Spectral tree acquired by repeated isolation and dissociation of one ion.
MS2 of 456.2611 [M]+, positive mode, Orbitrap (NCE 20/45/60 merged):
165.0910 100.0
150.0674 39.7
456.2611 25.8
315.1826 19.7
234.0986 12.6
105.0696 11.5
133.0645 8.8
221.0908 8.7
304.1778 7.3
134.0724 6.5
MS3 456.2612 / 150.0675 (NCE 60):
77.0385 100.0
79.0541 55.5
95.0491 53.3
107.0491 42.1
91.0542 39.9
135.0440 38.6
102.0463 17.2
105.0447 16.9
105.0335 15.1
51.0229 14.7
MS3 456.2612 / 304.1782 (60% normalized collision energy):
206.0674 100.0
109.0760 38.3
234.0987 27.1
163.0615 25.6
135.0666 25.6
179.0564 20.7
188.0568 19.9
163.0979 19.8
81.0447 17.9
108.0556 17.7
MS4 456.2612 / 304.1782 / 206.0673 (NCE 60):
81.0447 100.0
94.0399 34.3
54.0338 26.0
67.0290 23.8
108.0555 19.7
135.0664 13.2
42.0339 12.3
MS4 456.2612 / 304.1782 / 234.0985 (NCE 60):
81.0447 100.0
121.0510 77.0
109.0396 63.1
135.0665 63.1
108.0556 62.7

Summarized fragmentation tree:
C24H34N5O4+, minus C15H24N5O2 gives C9H10O2+
C24H34N5O4+, minus C9H12O2 gives C15H22N5O2+, minus C5H10 gives C10H12N5O2+
Question: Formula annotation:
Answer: C24H34N5O4+
Question: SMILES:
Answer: COc1ccc(CC[N+]2=C3N=C4C(C(=O)N(CCC(C)C)C(=O)N4C)N3CCC2)cc1OC
